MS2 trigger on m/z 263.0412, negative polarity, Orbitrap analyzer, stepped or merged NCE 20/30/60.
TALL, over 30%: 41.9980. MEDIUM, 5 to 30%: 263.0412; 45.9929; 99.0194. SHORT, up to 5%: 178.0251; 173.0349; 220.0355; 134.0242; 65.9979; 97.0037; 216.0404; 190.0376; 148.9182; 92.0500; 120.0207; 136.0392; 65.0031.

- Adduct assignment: [M-H]-
- Molecular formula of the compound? C10H8N4O5
- Best-matching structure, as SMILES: O=C1CN(N=CC=Cc2ccc([N+](=O)[O-])o2)C(=O)N1
- Name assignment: Furagin
